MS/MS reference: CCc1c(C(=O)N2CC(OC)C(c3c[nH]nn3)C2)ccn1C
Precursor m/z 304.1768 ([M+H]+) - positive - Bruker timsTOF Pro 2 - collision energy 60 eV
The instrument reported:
136.0763 78
121.0527 44
108.0813 40
108.0447 6
107.0728 5
106.0641 2
93.0577 100
92.0495 12
81.0697 3
80.0485 5
79.0543 2
67.0418 4
Ion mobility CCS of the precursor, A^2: 170.8
